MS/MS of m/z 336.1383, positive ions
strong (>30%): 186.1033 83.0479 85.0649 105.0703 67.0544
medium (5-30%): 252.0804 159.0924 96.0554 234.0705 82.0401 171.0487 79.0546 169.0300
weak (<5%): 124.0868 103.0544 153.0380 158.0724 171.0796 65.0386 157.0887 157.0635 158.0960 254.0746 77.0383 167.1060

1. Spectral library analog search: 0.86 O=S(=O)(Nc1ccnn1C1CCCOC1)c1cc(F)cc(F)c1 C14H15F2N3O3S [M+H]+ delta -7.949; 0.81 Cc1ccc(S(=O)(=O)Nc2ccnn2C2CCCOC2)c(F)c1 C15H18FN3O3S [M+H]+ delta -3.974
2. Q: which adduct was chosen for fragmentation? [M+H]+
3. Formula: C16H21N3O3S
4. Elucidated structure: c1ccc(S(=O)(=O)Nc2ccnn2C2CCCOC2)cc1CC
5. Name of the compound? 3-ethyl-N-[1-(oxan-3-yl)-1H-pyrazol-5-yl]benzene-1-sulfonamide
6. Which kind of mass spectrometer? Bruker timsTOF Pro 2
7. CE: 40 eV
8. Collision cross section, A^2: 177.6
